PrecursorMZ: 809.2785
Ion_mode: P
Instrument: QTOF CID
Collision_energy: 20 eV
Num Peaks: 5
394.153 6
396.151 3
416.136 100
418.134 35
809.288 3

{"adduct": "[2M+Na]+", "formula": "C19H24ClN3O4"}
